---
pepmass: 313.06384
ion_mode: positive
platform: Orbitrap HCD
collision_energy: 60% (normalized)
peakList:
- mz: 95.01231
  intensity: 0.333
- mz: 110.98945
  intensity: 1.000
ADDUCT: [M+H]+
CANDIDATE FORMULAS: C16H12N2O3S (-1.0 ppm), C9H15ClFN4O3P (+3.6 ppm), C10H14ClF5O3 (+4.5 ppm); 41 CHNOPSFCl formulas within 5 ppm
FORMULA: C16H12N2O3S
GROUPS: amide; benzene ring; furan; thiophene
SMILES: N(C(=O)c1cccs1)c1ccc(NC(=O)c2ccco2)cc1
